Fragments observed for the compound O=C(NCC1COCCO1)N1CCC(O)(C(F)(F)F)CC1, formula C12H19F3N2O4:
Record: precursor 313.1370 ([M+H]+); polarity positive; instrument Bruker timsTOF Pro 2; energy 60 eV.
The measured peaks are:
mz,intensity,formula
115.0365,999,C3H6F3O+
95.0301,373,C3H5F2O+
77.0207,202,C3H3F2+
125.0220,148,C4H4F3O+
135.0428,145,C6H6F3+
132.0632,128,C6H8F2N+
103.0363,116,C5H5F2+
85.0457,115,
CCS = 167.3
